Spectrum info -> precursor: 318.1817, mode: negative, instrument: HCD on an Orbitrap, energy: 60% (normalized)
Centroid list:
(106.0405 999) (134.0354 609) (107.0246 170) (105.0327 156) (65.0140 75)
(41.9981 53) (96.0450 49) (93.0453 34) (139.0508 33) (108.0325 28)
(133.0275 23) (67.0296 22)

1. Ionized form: [M-H]-
2. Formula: C17H25N3O3
3. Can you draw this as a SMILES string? C(=O)(CCC1CCCCCC1)N1Cc2[nH]ncc2C1C(=O)OC
